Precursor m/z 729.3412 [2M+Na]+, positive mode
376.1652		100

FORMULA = C17H24FN3O4
INSTRUMENT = Bruker timsTOF Pro 2
COLLISION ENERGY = stepped 20/40/60 eV
CCS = 253.3
